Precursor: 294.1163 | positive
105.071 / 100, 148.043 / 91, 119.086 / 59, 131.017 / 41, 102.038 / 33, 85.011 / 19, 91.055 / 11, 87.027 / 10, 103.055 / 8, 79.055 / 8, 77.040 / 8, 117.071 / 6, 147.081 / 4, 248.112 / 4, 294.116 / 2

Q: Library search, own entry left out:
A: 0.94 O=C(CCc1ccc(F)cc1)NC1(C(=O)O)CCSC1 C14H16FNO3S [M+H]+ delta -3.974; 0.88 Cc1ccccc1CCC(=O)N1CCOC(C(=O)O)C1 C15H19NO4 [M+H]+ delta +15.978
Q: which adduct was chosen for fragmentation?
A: [M+H]+
Q: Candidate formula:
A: C15H19NO3S
Q: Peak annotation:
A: 148.043 C5H10NO2S+, 131.017 C5H7O2S+, 119.086 C9H11+, 105.071 C8H9+, 102.038 C4H8NS+, 91.055 C7H7+, 87.027 C4H7S+, 85.011 C4H5S+
Q: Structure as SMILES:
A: Cc1ccc(CCC(=O)NC2(C(=O)O)CCSC2)cc1
Q: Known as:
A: 3-[3-(4-methylphenyl)propanamido]thiolane-3-carboxylic acid
Q: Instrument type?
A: Bruker timsTOF Pro 2
Q: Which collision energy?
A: 20/40/60 eV combined
Q: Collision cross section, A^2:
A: 161.3
